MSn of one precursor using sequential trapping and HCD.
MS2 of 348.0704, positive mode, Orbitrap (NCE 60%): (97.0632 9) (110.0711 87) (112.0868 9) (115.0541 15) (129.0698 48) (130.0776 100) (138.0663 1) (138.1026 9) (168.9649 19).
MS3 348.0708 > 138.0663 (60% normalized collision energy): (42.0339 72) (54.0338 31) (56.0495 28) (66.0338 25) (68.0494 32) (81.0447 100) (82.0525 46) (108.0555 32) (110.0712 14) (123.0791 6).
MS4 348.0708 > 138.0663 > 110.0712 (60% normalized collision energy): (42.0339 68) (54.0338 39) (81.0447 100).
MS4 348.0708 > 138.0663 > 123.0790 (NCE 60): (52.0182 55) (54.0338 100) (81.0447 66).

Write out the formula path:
C16H19BrN3O+ -(C10H11Br)-> C6H8N3O+ -(CO)-> C5H8N3+
{"adduct": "[M+H]+", "formula": "C16H18BrN3O", "smiles": "CN(C(=O)C1(Cc2ccccc2Br)CC1)c1ccn(C)n1"}
